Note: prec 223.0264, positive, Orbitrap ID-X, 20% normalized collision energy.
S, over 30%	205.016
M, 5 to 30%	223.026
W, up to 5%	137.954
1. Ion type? [M+H]+
2. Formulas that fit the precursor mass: C7H11Cl2F3 (+0.6 ppm), C9H7N2O3P (-1.4 ppm), C10H7ClN2O2 (-2.2 ppm), C7H10O6S (-3.1 ppm); 9 CHNOPSFCl formulas within 5 ppm
3. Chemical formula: C10H7ClN2O2
4. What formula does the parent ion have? C10H8ClN2O2+
5. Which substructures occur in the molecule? carboxylic acid; benzene ring; pyrazole; aryl chloride
6. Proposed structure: O=C(O)c1cn[nH]c1-c1cccc(Cl)c1
7. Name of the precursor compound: 5-(3-chlorophenyl)-1H-pyrazole-4-carboxylic acid
